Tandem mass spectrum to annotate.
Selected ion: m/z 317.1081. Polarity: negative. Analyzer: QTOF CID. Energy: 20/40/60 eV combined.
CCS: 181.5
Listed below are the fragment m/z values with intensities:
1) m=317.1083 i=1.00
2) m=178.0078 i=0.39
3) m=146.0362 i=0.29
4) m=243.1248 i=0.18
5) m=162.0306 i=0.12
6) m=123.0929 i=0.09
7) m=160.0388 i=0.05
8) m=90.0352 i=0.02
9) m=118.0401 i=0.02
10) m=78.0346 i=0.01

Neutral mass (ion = [M-H]-): 317.1081 + 1.0073 = 318.1154 Da.
Of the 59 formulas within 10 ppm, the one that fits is C15H18N4O2S (+1.0 ppm, RDBE 9).
Assign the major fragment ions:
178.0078 C7H4N3OS-, loss of C8H13NO
146.0362 C7H4N3O-, loss of C8H13NOS
Spectrum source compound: O=C(CSc1nnc(-c2ccncc2)o1)NC1CCCCC1, C15H18N4O2S.
